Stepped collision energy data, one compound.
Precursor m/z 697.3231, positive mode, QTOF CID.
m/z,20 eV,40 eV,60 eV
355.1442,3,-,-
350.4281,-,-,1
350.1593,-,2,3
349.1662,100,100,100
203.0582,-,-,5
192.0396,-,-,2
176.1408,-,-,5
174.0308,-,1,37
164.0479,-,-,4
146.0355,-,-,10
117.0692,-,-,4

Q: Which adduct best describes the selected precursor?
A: [2M+H]+
Q: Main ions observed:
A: 349.1662 C20H21N4O2+; 174.0308 C8H4N3O2+; 146.0355 C7H4N3O+
Q: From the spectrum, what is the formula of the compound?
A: C20H20N4O2
Q: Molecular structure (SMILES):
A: c1(CC2CCN(C(=O)c3cc4c(=O)[nH]cnc4cn3)CC2)ccccc1
